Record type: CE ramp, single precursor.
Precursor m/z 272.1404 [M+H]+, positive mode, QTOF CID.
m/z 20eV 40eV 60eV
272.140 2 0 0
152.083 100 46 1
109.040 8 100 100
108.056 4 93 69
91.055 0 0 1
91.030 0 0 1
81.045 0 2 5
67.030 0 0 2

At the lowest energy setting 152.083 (C7H10N3O+) is the base peak; at the highest, 109.040 (C5H5N2O+) is.
Based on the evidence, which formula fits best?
C15H17N3O2
Structural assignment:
CC1c2ccccc2OCCN1C(=O)c1ccn(C)n1
Which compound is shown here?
5-methyl-4-(1-methyl-1H-pyrazole-3-carbonyl)-2,3,4,5-tetrahydro-1,4-benzoxazepine
